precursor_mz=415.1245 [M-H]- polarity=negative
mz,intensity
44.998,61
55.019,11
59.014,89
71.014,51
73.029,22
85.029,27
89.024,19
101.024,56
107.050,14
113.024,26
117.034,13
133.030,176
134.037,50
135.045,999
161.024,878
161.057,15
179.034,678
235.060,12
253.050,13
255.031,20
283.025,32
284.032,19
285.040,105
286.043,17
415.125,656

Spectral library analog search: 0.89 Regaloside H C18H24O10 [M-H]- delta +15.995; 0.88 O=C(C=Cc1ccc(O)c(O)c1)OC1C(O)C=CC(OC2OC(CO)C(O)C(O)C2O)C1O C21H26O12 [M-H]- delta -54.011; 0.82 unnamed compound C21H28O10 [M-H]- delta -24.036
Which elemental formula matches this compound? C18H24O11
Do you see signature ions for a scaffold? 179.034 = caffeate, 113.024 = hexuronic-acid or hexose ring fragment, 59.014 = acetate or sugar cross-ring ion
Classification: Lipids and lipid-like molecules > Glycerolipids
Any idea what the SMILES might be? O=C(C=Cc1ccc(O)c(O)c1)OCC(O)COC1OC(CO)C(O)C(O)C1O
What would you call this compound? Regaloside C
Reported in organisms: Lilium pardalinum, Lilium martagon, Lilium mackliniae, among others
MS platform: Orbitrap ID-X
Energy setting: merged NCE 20/45/60
